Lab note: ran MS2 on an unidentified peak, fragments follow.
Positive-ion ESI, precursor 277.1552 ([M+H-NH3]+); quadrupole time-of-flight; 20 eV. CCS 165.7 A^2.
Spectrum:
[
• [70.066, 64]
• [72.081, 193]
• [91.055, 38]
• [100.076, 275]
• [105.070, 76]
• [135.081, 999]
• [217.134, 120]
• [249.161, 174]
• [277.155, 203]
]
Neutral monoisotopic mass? 293.1739
Formula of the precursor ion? C15H21N2O3+
Assign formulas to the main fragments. 135.081 C9H11O+, 100.076 C5H10NO+, 72.081 C4H10N+
Suggest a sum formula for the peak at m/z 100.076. C5H10NO+
What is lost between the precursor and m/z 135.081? C6H10N2O2
Are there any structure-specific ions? 91.055 = benzyl/tropylium
What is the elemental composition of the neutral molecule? C15H23N3O3
Number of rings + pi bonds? 6
Structural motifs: amide, methoxy, urea, benzene ring
What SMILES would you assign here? COCc1ccc(CNC(=O)NCC(C)(C)C(N)=O)cc1
